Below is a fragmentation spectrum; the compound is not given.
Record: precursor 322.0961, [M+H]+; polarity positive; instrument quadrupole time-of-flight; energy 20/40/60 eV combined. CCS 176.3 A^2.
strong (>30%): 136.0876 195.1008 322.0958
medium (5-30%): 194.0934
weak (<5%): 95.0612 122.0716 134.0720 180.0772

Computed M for [M+H]+: 322.0961 - 1.0073 = 321.0888
Formula: C15H16ClN3O3, +2.5 ppm, RDBE 9 (one of 67 candidates at 10 ppm).
Peak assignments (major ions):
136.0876 C7H10N3+, loss of C8H7ClO3
134.0720 C7H8N3+, loss of C8H9ClO3
Explained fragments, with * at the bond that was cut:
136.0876 *Cc1nnc2n1CC(*)CC2
134.0720 *Cc1nnc2n1CC(*)CC2
In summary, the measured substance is COC(=O)C1CCc2nnc(COc3ccc(Cl)cc3)n2C1, of composition C15H16ClN3O3.
